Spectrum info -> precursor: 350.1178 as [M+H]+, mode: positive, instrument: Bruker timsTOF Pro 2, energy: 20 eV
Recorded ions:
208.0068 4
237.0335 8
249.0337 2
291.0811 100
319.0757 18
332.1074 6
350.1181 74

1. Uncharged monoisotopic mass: 349.1096
2. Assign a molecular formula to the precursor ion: C16H20N3O4S+
3. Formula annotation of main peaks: 332.1074 C16H18N3O3S+; 319.0757 C15H15N2O4S+; 291.0811 C14H15N2O3S+; 237.0335 C10H9N2O3S+; 208.0068 C9H6NO3S+
4. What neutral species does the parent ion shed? H2O (water) to 332.1074, CH5N (methylamine) to 319.0757
5. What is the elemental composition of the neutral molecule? C16H19N3O4S
6. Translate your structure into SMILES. CNC(=O)C1CCCN(S(=O)(=O)c2ccccc2-c2ccno2)C1
